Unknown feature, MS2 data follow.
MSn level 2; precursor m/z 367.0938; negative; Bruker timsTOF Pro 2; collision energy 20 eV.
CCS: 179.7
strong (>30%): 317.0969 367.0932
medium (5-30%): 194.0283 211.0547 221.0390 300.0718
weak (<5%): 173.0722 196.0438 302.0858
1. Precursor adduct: [M-H]-
2. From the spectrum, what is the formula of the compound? C17H18F2N2O3S
3. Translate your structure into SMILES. NS(=O)(=O)c1ccc2c(c1)N(Cc1ccccc1OC(F)F)CCC2
